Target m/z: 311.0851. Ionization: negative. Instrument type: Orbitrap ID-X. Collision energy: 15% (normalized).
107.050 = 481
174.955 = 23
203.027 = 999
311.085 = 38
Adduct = [M-H]-
Neutral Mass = 312.0932
Candidate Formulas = C6H16ClF3N6O3 (-0.2 ppm), C14H14F2N2O4 (+0.7 ppm), C19H17ClO2 (+2.1 ppm), C17H16N2O2S (-2.8 ppm), C9H15ClF2N6O2 (+3.4 ppm); 32 CHNOPSFCl formulas within 5 ppm
Formula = C17H16N2O2S
Precursor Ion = C17H15N2O2S-
Fragments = 203.027 C10H7N2OS-, 107.050 C7H7O-
Groups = thioether, benzene ring, pyrimidine
Smiles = Cc1cccc(OCCSc2nc(=O)c3ccccc3[nH]2)c1
